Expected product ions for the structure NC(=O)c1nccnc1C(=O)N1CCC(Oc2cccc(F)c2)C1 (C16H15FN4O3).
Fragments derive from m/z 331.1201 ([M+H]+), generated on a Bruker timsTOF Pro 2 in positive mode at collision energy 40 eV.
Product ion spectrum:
- over 30%: 109.0454 [C7H6F+], 137.0405 [C8H6FO+], 162.0307, 175.0744 [C11H11O2+], 314.0944 [C16H13FN3O3+]
- 5 to 30%: 150.0307, 165.0718 [C10H10FO+], 202.0618
Collision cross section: 261.7
